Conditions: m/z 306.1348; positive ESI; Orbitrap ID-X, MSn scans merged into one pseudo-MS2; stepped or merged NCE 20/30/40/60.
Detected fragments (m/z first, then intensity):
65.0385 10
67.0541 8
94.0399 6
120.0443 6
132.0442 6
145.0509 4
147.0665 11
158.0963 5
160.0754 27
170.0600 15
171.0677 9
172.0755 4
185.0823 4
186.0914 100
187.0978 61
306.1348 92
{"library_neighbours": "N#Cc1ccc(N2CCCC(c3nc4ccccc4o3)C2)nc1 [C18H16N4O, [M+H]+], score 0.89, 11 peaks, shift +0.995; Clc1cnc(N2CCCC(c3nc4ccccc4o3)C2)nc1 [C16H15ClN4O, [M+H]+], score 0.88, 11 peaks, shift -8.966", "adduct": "[M+H]+", "neutral_mass": "305.1277", "formula": "C17H15N5O", "fragments": "187.0978 C10H11N4+; 186.0914 C12H12NO+; 170.0600 C11H8NO+; 160.0754 C10H10NO+; 147.0665 C7H7N4+", "smiles": "c12ccccc1nc(C1CCCN(c3nccnc3C#N)C1)o2", "name": "3-[3-(1,3-Benzoxazol-2-yl)piperidin-1-yl]pyrazine-2-carbonitrile"}
